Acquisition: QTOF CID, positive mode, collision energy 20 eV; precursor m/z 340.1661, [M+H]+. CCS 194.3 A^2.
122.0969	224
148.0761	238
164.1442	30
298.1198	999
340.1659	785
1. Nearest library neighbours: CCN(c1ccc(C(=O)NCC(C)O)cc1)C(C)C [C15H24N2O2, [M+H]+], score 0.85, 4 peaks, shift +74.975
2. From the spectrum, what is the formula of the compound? C19H21N3O3
3. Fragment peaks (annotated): 298.1198 C16H16N3O3+; 164.1442 C11H18N+; 148.0761 C9H10NO+; 122.0969 C8H12N+
4. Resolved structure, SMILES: CCN(c1ccc(C(=O)Nc2ccc3oc(=O)[nH]c3c2)cc1)C(C)C
